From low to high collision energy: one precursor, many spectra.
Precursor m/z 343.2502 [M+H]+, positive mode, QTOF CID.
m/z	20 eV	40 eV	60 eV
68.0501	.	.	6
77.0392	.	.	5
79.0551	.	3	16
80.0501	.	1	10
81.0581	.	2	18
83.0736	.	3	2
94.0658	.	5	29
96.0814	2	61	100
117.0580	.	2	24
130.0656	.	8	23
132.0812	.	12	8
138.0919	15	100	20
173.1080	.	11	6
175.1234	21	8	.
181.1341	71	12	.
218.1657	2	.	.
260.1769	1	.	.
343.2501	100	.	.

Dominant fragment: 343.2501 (C20H31N4O+) at low energy, 96.0814 (C6H10N+) at high energy.
FORMULA: C20H30N4O
SMILES: CN(Cc1ncc(C(C)(C)C)o1)CC1CCN(C)C1c1cccnc1
